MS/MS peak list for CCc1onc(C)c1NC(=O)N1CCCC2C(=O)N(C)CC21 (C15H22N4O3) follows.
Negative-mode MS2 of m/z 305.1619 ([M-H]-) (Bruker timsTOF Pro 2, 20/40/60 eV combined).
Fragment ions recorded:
strong (>30%): 151.0882 153.1038
medium (5-30%): 96.0460 112.0412 124.0641 152.0590 261.1745 264.1354 305.1629
weak (<5%): 84.0457 109.0417 124.0771 125.0718 151.0515 249.1360
Collision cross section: 176.0
